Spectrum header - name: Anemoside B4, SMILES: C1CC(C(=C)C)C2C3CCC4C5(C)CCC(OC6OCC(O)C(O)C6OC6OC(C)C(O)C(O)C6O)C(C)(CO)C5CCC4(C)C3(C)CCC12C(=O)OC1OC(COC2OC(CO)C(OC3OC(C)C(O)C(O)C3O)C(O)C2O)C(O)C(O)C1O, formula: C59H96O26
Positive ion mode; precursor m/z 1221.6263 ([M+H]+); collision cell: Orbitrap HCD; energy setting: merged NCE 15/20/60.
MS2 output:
83.0490, 44 [C5H7O+] / 85.0282, 100 [C4H5O2+] / 111.0440, 51 [C6H7O2+] / 129.0545, 98 [C6H9O3+] / 147.0653, 48 [C6H11O4+] / 279.1085, 46 [C11H19O8+] / 293.1243, 71 [C12H21O8+] / 309.1190, 58 [C12H21O9+]
